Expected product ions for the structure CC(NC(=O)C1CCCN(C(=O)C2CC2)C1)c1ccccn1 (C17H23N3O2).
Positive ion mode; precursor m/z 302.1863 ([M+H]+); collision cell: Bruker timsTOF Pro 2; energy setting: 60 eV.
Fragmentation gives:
```text
67.0547,0.022 C5H7+
69.0342,0.088 C4H5O+
69.0705,0.038 C5H9+
77.0389,0.026 C6H5+
78.0342,0.229 C5H4N+
82.0655,0.022 C5H8N+
84.0812,1.000 C5H10N+
94.0657,0.022 C6H8N+
106.0657,0.869 C7H8N+
112.0763,0.365 C6H10NO+
123.0928,0.020 C7H11N2+
```
Collision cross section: 167.4
